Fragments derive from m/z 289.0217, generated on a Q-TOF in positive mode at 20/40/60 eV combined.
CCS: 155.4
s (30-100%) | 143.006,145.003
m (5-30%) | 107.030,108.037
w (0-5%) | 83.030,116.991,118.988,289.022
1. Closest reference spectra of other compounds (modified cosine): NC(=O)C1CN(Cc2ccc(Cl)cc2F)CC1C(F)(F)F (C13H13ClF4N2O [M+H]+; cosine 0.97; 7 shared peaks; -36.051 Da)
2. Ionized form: [M+H]+
3. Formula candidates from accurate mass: C11H10ClFN2O2S (+3.0 ppm), C9H12ClF2O4P (+5.0 ppm), C11H12O5S2 (+6.3 ppm), C12H5FN4O2S (+9.4 ppm); 61 CHNOPSFCl formulas within 10 ppm
4. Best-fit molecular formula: C11H10ClFN2O2S
5. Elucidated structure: CS(=O)(=O)c1nccn1Cc1ccc(F)cc1Cl
